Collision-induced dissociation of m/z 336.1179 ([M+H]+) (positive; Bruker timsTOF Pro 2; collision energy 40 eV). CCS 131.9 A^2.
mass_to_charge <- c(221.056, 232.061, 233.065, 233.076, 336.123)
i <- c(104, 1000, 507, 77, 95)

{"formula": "C16H18FN3O2S", "fragments": "232.061 C13H11FNS+; 221.056 C11H10FN2S+", "smiles": "NC(CO)C(=O)NC1CCCc2nc(-c3ccc(F)cc3)sc21"}
